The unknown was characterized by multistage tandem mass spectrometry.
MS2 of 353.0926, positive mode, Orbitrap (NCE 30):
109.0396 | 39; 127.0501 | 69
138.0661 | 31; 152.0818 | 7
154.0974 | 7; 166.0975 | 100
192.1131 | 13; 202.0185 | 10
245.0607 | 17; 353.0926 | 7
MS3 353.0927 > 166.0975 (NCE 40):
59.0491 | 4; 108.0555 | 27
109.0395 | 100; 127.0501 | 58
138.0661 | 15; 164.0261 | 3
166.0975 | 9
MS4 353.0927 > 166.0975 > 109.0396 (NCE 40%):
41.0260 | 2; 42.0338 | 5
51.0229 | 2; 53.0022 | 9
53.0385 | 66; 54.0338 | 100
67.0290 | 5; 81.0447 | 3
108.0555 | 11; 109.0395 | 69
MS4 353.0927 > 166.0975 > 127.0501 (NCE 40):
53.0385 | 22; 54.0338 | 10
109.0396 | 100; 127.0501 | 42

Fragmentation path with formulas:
C16H19Cl2N4O+ -(C8H7Cl2N)-> C8H12N3O+ -(C3H7N)-> C5H5N2O+
adduct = [M+H]+
formula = C16H18Cl2N4O
smiles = N1(C(=O)c2cc(C)[nH]n2)CCCN(c2ccc(Cl)c(Cl)c2)CC1
name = 1-(3,4-dichlorophenyl)-4-(3-methyl-1H-pyrazole-5-carbonyl)-1,4-diazepane
